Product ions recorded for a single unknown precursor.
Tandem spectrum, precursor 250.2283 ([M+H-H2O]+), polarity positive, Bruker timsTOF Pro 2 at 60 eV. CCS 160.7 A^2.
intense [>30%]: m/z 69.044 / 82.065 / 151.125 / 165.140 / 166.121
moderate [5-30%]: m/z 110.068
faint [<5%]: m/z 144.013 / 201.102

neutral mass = 267.2311
precursor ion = C15H28N3+
fragments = 165.140 C10H17N2+; 82.065 C5H8N+; 69.044 C3H5N2+
formula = C15H29N3O
rdbe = 3
smiles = CC(C)CN1CCC(C(=O)NCC2CCCCN2)C1
